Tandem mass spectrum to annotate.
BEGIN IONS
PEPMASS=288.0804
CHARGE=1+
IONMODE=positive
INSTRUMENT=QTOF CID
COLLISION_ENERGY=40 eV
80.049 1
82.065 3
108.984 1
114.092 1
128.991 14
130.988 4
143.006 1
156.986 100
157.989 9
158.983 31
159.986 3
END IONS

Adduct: [M+H]+
Neutral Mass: 287.0724
Precursor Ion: C13H16ClFNO3+
Fragments: 156.986 C7H3ClFO+, 128.991 C6H3ClF+, 82.065 C5H8N+
Formula: C13H15ClFNO3
Rdbe: 6
Groups: amide, alcohol, methoxy, benzene ring, pyrrolidine, aryl fluoride, aryl chloride
Smiles: COC1CC(CO)N(C(=O)c2ccc(Cl)cc2F)C1
